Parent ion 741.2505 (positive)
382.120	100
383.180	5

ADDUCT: [2M+Na]+
FORMULA: C18H21N3O3S
PRECURSOR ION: C36H42N6NaO6S2+
FRAGMENTS: 382.120 C18H21N3NaO3S+
SMILES: CC(NS(C)(=O)=O)C(=O)Nc1ccc(N2CCc3ccccc32)cc1
INSTRUMENT: Bruker timsTOF Pro 2
COLLISION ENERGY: 60 eV
CCS: 268.5
